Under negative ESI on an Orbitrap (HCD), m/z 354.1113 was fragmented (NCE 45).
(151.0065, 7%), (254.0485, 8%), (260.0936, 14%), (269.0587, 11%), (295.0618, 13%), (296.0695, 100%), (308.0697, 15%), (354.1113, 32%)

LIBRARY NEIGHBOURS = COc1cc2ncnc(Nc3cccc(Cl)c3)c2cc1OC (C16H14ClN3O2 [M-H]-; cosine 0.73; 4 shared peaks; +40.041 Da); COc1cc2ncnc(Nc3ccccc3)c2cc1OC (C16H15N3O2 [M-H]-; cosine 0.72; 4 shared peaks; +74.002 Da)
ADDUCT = [M-H]-
FORMULA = C18H18ClN5O
FRAGMENTS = 308.0697 C16H11ClN5-; 296.0695 C15H11ClN5-; 260.0936 C15H10N5-
CLASS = Benzenoids > Benzene and substituted derivatives > Aniline and substituted anilines
SMILES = OCCCNc1cc(-c2ccnc(Nc3cccc(Cl)c3)n2)ccn1
